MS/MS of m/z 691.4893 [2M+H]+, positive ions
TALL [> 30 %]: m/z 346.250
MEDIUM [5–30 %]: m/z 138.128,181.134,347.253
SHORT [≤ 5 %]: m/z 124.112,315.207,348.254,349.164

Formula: C20H31N3O2
Precursor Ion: C40H63N6O4+
Fragments: 346.250 C20H32N3O2+; 181.134 C10H17N2O+; 138.128 C9H16N+
Groups: methoxy, tertiary amine, urea, benzene ring, piperidine
Smiles: COc1ccc(CCCNC(=O)NC2CC3CCCC(C2)N3C)cc1
Instrument: Bruker timsTOF Pro 2
Collision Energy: 20/40/60 eV combined
Ccs: 265.9
